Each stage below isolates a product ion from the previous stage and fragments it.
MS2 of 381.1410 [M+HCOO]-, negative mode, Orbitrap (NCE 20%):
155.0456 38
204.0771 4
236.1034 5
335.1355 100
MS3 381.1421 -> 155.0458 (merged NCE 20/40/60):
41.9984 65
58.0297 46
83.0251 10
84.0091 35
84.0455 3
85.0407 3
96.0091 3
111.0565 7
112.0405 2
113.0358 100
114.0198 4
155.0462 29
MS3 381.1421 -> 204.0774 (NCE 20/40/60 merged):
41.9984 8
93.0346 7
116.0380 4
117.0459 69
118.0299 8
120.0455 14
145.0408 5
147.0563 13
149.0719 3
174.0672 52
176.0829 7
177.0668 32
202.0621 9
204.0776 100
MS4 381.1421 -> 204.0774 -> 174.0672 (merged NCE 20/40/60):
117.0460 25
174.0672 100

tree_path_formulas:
C16H21N4O7- -(C10H14N2O4)-> C6H7N2O3-
C16H21N4O7- -(C6H11NO5)-> C10H10N3O2- -(CH2O)-> C9H8N3O-
{"formula": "C15H20N4O5", "smiles": "COc1ccc(C(=O)NC)cc1NC(=O)CNC(=O)CNC(C)=O"}
